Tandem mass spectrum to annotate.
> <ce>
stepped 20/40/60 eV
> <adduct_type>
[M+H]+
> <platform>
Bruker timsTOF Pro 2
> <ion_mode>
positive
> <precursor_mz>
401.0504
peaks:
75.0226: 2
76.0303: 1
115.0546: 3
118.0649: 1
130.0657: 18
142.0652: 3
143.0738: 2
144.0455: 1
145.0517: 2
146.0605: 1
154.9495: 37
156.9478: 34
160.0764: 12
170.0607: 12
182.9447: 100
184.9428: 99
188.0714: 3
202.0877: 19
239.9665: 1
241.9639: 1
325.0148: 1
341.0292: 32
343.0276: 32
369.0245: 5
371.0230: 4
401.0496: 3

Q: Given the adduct [M+H]+, what is the neutral mass? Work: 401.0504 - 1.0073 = 400.0431 Da.
Allowing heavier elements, C19H17BrN2O3 fits at +2.2 ppm (RDBE 12).
Fragment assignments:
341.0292 C17H14BrN2O+, loss of C2H4O2
202.0877 C12H12NO2+, loss of C7H6BrNO
182.9447 C7H4BrO+, loss of C12H14N2O2
154.9495 C6H4Br+, loss of C13H14N2O3
130.0657 C9H8N+, loss of C10H10BrNO3; indolylmethyl (quinolinium)
The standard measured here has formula C19H17BrN2O3 and structure COC(=O)C(Cc1c[nH]c2ccccc12)NC(=O)c1ccccc1Br.
How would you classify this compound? Benzenoids / Benzene and substituted derivatives
